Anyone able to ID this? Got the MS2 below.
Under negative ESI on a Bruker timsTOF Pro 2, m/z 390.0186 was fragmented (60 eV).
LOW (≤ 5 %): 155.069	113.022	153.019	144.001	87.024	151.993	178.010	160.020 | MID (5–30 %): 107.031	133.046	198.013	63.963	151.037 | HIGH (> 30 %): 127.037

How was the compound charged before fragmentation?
[M-H]-
Based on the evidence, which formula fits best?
C16H13ClF3NO3S
Proposed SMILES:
CC(C(=O)Nc1ccc(Cl)cc1F)S(=O)(=O)Cc1ccc(F)c(F)c1
